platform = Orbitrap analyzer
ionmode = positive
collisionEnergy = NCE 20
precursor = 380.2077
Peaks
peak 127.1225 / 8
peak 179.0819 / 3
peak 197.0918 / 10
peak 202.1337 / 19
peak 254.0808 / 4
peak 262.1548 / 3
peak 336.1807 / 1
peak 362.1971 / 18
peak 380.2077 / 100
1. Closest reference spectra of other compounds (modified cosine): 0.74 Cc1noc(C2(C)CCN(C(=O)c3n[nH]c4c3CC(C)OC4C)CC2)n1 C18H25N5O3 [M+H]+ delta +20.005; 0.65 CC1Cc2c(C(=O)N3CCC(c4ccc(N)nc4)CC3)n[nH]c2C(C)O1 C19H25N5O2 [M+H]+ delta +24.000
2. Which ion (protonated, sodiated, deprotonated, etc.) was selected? [M+H]+
3. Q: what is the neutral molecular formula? C21H25N5O2
4. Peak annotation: 362.1971 C21H24N5O+, 262.1548 C14H20N3O2+, 202.1337 C12H16N3+, 179.0819 C9H11N2O2+
5. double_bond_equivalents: 12
6. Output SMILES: CC1Cc2c(C(=O)N3CCC(c4c[nH]c5ncccc45)CC3)n[nH]c2C(C)O1
